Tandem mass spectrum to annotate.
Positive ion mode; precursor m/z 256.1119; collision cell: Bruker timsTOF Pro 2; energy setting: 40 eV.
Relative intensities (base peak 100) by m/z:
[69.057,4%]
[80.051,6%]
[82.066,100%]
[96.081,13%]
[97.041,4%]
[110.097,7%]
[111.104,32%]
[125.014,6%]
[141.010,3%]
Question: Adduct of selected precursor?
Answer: [M+H-CH3OH]+
Question: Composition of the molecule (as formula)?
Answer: C12H21N3O3S
Question: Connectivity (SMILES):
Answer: C(OC)C1CCCN(S(=O)(=O)c2ccnn2C)CC1
